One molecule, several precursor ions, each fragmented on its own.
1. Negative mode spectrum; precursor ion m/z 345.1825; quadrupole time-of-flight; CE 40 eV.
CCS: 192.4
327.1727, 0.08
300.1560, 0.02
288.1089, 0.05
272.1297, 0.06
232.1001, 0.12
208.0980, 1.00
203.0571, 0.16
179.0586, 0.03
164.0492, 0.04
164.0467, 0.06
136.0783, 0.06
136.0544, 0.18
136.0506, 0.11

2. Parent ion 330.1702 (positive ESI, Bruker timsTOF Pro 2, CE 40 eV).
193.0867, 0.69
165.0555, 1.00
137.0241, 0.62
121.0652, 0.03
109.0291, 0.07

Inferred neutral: 346.1898 from 345.1825 as [M-H]-, 346.1895 from 330.1702 as [M+H-NH3]+
- What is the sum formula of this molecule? C19H26N2O4
- Assign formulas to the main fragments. from the [M+H-NH3]+ precursor, 193.0867 C11H13O3+; 165.0555 C9H9O3+
- 2D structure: CCOc1ccc(C(=O)NC2C3CCC(C3)C2C(N)=O)cc1OCC
